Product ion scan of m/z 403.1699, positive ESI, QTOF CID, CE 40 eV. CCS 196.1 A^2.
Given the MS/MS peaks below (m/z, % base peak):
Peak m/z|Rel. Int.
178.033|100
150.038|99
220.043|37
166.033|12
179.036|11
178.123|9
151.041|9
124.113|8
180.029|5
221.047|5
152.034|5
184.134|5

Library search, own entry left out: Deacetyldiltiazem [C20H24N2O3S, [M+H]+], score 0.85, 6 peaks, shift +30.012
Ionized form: [M+H]+
What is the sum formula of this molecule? C21H26N2O4S
Double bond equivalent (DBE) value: 10
Structural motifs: ester, amide, lactam, methoxy, thioether, benzene ring, pyrrolidine
Which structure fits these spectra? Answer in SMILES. COC(=O)C1CC2CCCCC2N1C(=O)CCN1C(=O)CSc2ccccc21
